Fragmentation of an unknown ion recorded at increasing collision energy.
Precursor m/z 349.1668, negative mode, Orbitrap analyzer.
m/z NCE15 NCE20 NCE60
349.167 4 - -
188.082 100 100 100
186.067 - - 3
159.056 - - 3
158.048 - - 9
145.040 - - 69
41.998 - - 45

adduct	[M-H]-
fragments	188.082 C10H10N3O-, 145.040 C8H5N2O-, 41.998 CNO-
formula	C20H22N4O2
smiles	Cc1cccc(CCNC(=O)N(C)Cc2nc3ccccc3c(=O)[nH]2)c1
